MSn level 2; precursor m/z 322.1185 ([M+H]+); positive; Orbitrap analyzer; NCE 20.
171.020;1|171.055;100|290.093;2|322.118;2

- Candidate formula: C18H15N3O3
- Structure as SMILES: COC(=O)c1ccccc1NC(=O)c1ccc(-n2cccn2)cc1
